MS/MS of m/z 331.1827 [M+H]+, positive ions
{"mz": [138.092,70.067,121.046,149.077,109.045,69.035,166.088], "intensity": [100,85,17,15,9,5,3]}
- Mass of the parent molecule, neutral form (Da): 330.1744
- Which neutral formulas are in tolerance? C10H26N4O8 (+1.1 ppm), C19H23FN2O2 (+3.2 ppm), C15H29ClF2O3 (-5.8 ppm), C22H22N2O (+6.7 ppm); 38 CHNOPSFCl formulas within 10 ppm
- Identify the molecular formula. C19H23FN2O2
- What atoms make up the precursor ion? C19H24FN2O2+
- Annotation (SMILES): O=C(NCC1(c2ccc(F)cc2)CC1)C1CCCN1C(=O)C1CC1
- Instrument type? Bruker timsTOF Pro 2
- CE: 40 eV
- CCS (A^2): 176.5
